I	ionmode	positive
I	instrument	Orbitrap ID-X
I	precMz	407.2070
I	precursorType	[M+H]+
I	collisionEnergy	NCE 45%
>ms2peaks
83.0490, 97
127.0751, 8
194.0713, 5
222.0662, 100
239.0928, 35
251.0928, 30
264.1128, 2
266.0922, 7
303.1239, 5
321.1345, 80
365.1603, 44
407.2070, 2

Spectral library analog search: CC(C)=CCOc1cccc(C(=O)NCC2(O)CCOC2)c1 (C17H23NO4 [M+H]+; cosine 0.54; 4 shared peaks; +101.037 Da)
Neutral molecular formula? C23H26N4O3
Notes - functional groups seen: amide, benzene ring, pyridine, piperidine, imidazole
Annotation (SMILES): CC(C)n1c(-c2cccc(C(=O)N3CCC4(CC3)OCCO4)c2)nc2cccnc21
